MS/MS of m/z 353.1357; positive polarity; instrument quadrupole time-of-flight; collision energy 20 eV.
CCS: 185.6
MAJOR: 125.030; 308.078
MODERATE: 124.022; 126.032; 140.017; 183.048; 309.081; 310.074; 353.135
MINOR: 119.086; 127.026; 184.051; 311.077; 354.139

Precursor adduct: [M+H]+. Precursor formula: C17H25N2O2S2+. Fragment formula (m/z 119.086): C9H11+. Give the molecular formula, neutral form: C17H24N2O2S2. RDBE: 7. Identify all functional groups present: tertiary amine; sulfonamide; benzene ring; thiophene. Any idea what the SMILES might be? CC(C)c1ccc(S(=O)(=O)NCC(c2cccs2)N(C)C)cc1.
